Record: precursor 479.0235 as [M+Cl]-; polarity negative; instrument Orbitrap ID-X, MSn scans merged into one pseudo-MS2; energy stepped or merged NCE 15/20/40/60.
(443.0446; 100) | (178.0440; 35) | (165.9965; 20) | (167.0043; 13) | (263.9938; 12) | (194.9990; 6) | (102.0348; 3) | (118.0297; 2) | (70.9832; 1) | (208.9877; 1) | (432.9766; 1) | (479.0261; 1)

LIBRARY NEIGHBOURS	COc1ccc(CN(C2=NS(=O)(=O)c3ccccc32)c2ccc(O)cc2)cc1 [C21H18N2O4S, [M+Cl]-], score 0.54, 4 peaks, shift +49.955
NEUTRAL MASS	444.0538
FORMULA	C17H15F3N4O3S2
FRAGMENTS	443.0446 C17H14F3N4O3S2-, 165.9965 C7H4NO2S-
SMILES	Cc1nnc2sc(C(=O)NCc3ccc(S(=O)(=O)C(F)(F)F)cc3)c(N)c2c1C
